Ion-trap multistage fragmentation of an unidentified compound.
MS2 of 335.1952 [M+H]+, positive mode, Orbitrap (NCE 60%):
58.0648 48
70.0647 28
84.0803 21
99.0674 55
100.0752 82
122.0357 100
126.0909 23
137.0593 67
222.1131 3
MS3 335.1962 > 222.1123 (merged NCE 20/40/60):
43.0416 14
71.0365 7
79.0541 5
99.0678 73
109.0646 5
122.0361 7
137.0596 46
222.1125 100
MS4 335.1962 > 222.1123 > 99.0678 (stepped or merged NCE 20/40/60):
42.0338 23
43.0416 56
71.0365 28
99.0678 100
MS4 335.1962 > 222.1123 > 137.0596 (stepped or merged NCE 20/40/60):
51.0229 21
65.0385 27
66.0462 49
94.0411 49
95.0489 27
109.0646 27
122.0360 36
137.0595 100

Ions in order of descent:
C18H27N2O4+ -(C6H11NO)-> C12H16NO3+ -(C7H7O2)-> C5H9NO+
C18H27N2O4+ -(C6H11NO)-> C12H16NO3+ -(C4H7NO)-> C8H9O2+
Formula	C18H26N2O4
Smiles	O=C(COc1ccccc1OC)N1CCCN(C2CCOC2)CC1
